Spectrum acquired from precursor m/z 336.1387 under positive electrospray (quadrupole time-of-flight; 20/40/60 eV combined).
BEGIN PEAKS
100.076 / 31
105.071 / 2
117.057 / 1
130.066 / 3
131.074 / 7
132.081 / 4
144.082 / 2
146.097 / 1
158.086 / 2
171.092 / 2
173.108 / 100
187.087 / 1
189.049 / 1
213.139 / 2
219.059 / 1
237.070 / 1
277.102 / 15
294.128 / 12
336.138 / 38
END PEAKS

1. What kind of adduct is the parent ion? [M+H]+
2. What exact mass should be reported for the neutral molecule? 335.1304
3. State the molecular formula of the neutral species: C16H21N3O3S
4. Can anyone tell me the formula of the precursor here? C16H22N3O3S+
5. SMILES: CC(=O)NCCCS(=O)(=O)c1nccn1-c1ccc(C)cc1C
